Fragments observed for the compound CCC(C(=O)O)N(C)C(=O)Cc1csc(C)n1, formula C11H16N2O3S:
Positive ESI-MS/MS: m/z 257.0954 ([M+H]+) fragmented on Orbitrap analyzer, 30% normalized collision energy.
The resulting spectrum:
m/z 70.9948 (I 0.02)
m/z 72.0805 (I 1.00) = C4H10N+
m/z 112.0213 (I 0.54) = C5H6NS+
m/z 118.0860 (I 0.21) = C5H12NO2+
m/z 130.0319 (I 0.14)
m/z 140.0163 (I 0.08) = C6H6NOS+
m/z 158.0269 (I 0.04)
m/z 211.0901 (I 0.17) = C10H15N2OS+
